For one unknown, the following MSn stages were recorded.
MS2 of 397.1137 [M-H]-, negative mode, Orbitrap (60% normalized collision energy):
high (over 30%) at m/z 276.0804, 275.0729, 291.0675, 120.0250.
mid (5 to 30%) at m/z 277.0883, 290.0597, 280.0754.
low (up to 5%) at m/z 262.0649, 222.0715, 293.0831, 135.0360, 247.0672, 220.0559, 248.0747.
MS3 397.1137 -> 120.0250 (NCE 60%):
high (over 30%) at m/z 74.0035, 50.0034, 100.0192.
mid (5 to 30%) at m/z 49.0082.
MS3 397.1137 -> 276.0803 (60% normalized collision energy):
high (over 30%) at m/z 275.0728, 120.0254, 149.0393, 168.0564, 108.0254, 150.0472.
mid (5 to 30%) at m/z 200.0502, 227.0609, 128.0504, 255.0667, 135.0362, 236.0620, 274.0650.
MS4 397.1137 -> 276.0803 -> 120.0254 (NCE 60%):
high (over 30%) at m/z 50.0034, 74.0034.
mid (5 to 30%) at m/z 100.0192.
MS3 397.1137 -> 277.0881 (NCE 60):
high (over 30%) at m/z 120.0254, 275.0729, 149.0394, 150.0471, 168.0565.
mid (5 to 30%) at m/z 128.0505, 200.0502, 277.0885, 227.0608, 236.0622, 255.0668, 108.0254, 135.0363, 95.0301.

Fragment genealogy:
C20H18FN4O2S- -(C13H15N3O2S)-> C7H3FN-
C20H18FN4O2S- -(C4H8O2S)-> C16H10FN4-
Formula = C20H19FN4O2S
Class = Organoheterocyclic compounds > Quinolines and derivatives > Aminoquinolines and derivatives
Smiles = CC(C)(C)S(=O)(=O)c1ccc2nccc(Nc3n[nH]c4ccc(F)cc34)c2c1
